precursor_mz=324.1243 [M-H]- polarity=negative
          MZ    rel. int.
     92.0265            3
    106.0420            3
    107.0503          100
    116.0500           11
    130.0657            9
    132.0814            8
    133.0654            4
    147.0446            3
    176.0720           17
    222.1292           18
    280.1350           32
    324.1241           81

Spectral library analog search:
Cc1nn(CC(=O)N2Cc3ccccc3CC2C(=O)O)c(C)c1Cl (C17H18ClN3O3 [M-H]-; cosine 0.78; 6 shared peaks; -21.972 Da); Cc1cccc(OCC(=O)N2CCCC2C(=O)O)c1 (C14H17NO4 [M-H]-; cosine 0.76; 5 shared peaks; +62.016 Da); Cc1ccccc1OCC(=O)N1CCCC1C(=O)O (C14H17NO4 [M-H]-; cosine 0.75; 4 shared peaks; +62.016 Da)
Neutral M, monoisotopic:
325.1314
Formula:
C19H19NO4
Product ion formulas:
280.1350 C18H18NO2-; 222.1292 C16H16N-; 107.0503 C7H7O-
What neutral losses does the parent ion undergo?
CO2 (carbon dioxide) to 280.1350
Resolved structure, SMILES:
Cc1cccc(OCC(=O)N2CC(CC(=O)O)c3ccccc32)c1
Which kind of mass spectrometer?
Bruker timsTOF Pro 2
Energy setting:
20/40/60 eV combined
CCS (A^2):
180.8
